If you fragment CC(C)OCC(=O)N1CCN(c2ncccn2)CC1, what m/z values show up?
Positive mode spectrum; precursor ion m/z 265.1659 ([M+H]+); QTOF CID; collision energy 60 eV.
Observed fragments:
78.0343 95 C5H4N+
79.0297 266 C4H3N2+
80.0501 289 C5H6N+
81.0454 90 C4H5N2+
95.0608 318 C5H7N2+
96.0565 190 C4H6N3+
122.0715 999 C6H8N3+
148.0872 96 C8H10N3+
CCS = 163.9
